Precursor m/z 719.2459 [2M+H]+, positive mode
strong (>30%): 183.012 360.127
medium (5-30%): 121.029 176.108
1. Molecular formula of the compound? C19H21NO4S
2. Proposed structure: COc1ccc2c(c1)CCN(C(=O)c1ccc(S(C)(=O)=O)cc1)CC2
3. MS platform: Bruker timsTOF Pro 2
4. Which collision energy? 60 eV
5. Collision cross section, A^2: 250.5
